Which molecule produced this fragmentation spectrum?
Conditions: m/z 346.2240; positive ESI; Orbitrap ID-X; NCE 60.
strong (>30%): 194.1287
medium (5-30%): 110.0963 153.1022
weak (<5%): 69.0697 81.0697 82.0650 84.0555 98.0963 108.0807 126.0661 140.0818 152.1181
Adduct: [M+H]+
Neutral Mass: 345.2165
Precursor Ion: C18H28N5O2+
Formula: C18H27N5O2
Rdbe: 8
Groups: tertiary amine, piperidine
Smiles: Cc1nc(CN2CCC(COc3ccc(C(C)(C)C)nn3)CC2)no1
